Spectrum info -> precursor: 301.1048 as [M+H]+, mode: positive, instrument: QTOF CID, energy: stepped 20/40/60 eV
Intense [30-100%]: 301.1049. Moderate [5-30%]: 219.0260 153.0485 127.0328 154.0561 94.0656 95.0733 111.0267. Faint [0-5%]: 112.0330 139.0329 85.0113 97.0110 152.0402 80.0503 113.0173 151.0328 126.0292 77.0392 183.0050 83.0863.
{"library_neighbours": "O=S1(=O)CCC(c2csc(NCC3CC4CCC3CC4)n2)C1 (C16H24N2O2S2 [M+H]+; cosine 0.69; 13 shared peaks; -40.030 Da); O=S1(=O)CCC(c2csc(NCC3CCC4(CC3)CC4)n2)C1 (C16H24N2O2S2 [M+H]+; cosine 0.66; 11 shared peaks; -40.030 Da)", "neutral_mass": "300.0966", "formula": "C13H20N2O2S2", "fragments": "219.0260 C7H11N2O2S2+; 154.0561 C7H10N2S+; 153.0485 C7H9N2S+; 127.0328 C5H7N2S+", "rdbe": "5", "groups": "sulfone, thiazole", "smiles": "c1(NC2CCCCC2)nc(C2CCS(=O)(=O)C2)cs1"}
